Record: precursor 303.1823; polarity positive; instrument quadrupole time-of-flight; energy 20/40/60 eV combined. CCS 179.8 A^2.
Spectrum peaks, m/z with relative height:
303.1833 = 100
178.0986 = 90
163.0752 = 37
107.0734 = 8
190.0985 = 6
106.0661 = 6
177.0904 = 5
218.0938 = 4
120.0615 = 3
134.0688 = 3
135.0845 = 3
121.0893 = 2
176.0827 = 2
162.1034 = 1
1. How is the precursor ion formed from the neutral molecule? [M+H]+
2. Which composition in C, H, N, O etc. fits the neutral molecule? C16H22N4O2
3. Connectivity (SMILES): c1(C)cc(C)nc2c1c(OCC(=O)NC1CCCC1)nn2C
